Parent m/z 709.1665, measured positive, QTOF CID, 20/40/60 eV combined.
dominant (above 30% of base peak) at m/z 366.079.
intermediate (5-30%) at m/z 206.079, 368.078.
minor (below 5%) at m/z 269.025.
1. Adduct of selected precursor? [2M+Na]+
2. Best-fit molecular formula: C15H18FNO5S
3. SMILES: CC(CC(=O)N1CCCC1C(=O)O)S(=O)(=O)c1ccc(F)cc1
4. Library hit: (2R)-1-[3-(4-fluorobenzenesulfonyl)butanoyl]pyrrolidine-2-carboxylic acid
